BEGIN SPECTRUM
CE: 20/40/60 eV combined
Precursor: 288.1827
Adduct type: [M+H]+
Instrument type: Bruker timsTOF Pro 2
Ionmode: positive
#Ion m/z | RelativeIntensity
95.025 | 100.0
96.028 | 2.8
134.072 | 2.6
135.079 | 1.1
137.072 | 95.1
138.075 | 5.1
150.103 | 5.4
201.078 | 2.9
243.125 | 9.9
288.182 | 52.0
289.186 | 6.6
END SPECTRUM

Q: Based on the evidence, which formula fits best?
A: C15H21N5O
Q: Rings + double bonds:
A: 8
Q: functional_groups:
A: amide; pyridine; pyrazole
Q: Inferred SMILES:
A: CC(C)n1ccc(C(=O)N(C)c2cccnc2N(C)C)n1
